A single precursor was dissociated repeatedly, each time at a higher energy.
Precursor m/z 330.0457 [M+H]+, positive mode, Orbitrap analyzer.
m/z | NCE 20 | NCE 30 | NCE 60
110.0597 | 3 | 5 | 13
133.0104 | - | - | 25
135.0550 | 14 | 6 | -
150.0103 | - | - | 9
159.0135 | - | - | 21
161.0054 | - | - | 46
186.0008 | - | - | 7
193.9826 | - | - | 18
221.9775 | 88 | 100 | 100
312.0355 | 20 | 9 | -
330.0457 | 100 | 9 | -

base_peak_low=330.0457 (C16H13ClN3OS+); base_peak_high=221.9775 (C10H5ClNOS+)
State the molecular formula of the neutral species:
C16H12ClN3OS
Compound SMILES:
c1(CNC(=O)c2sc(Cl)nc2-c2ccccc2)ccccn1
